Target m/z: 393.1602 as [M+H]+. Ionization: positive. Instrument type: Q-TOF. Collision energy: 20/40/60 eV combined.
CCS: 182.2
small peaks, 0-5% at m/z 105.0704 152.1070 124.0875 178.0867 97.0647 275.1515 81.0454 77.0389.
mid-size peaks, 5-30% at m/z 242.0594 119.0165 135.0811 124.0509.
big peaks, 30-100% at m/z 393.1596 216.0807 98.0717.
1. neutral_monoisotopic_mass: 392.1518
2. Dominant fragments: 242.0594 C9H12N3O3S+; 135.0811 C9H11O+; 124.0509 C5H6N3O+; 119.0165 C4H7O2S+; 98.0717 C4H8N3+
3. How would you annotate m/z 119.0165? C4H7O2S+
4. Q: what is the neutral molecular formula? C18H24N4O4S
5. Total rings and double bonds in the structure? 9
6. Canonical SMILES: COc1ccc(CCNC(=O)Nc2cc(C)nn2C2CCS(=O)(=O)C2)cc1
